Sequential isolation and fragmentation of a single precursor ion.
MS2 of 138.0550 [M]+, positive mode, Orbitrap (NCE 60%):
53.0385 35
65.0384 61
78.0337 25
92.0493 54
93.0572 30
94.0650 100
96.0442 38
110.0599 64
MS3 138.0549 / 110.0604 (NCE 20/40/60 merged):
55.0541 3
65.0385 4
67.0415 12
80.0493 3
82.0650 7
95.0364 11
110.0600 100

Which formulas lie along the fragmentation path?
C7H8NO2+, minus CO gives C6H8NO+
1. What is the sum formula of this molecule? C7H8NO2+
2. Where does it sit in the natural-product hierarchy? Alkaloids > Nicotinic acid alkaloids > Pyridine alkaloids
3. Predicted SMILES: [n+]1(C)cccc(C(=O)O)c1
4. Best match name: Trigonelline
